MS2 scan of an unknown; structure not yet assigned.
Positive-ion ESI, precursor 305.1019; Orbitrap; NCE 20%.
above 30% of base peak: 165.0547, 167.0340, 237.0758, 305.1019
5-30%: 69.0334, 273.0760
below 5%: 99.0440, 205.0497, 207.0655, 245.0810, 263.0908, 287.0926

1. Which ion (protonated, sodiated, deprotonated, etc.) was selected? [M+H]+
2. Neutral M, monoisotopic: 304.0947
3. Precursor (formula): C16H17O6+
4. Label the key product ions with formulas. 237.0758 C12H13O5+, 167.0340 C8H7O4+, 165.0547 C9H9O3+
5. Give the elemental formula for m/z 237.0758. C12H13O5+
6. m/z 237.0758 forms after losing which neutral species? C4H4O
7. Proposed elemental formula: C16H16O6
8. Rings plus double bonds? 9
9. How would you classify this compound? Benzofurans
10. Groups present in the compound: ketone, phenol, methoxy, benzene ring
11. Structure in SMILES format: COC1=CC(=O)CC(C)C12Oc1cc(OC)cc(O)c1C2=O
